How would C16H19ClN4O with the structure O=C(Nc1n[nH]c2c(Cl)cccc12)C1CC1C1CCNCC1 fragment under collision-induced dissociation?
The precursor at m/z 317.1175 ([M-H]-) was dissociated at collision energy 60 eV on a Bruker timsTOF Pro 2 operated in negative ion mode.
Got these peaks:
Product m/z;Int.
102.0371;9
130.0410;32
135.9971;3
166.0184;100
191.9966;48
Ion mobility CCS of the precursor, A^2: 183.1
